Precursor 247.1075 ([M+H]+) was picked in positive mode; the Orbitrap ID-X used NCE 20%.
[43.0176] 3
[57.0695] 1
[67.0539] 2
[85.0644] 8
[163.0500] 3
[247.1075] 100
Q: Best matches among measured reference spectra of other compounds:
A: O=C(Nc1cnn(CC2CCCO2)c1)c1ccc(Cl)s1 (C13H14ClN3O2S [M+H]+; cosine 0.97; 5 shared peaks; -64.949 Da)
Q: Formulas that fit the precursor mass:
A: C11H16F2N2S (0.0 ppm), C13H14N2O3 (-0.9 ppm), C10H18ClF3O (+1.6 ppm), C5H16ClFN6O2 (-2.1 ppm), C8H14F4N2O2 (+4.4 ppm); 9 CHNOPSFCl formulas within 5 ppm
Q: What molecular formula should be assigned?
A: C13H14N2O3
Q: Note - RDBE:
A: 8
Q: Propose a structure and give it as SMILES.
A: O=C(O)c1ccc2c(c1)ncn2CC1CCCO1
